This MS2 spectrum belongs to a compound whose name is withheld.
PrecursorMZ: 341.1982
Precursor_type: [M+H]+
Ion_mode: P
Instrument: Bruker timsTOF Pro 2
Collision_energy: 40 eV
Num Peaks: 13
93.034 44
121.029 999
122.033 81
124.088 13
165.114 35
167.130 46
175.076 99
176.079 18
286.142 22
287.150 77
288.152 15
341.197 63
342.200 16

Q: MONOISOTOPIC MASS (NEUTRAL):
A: 340.1899
Q: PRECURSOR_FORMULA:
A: C19H25N4O2+
Q: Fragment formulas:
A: 287.150 C15H19N4O2+; 175.076 C11H11O2+; 121.029 C7H5O2+
Q: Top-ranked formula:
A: C19H24N4O2
Q: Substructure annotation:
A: amide; benzene ring
Q: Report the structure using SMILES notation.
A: CC(C)c1nnc2n1CCN(C(=O)c1ccc(OCC3CC3)cc1)C2
Q: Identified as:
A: 7-[4-(cyclopropylmethoxy)benzoyl]-3-(propan-2-yl)-5H,6H,7H,8H-[1,2,4]triazolo[4,3-a]pyrazine
